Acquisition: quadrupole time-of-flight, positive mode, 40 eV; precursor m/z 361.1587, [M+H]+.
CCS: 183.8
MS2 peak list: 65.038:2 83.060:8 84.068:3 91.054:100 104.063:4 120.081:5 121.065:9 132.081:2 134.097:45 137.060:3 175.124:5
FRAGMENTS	134.097 C9H12N+, 121.065 C8H9O+, 91.054 C7H7+
FORMULA	C19H24N2O3S
SMILES	COc1cc(C)ccc1S(=O)(=O)N1CCN(Cc2ccccc2)CC1
NAME	1-benzyl-4-(2-methoxy-4-methylbenzenesulfonyl)piperazine
